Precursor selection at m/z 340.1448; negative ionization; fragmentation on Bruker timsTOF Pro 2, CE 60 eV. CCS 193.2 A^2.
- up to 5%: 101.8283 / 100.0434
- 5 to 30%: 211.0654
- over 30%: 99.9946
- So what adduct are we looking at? [M-H]-
- Anyone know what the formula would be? C16H24ClN3O3
- Major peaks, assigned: 211.0654 C10H12ClN2O-, 99.9946 C4H3ClN-
- Output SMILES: CCN(CC(=O)O)C1CCN(C(=O)c2cc(Cl)cn2CC)CC1
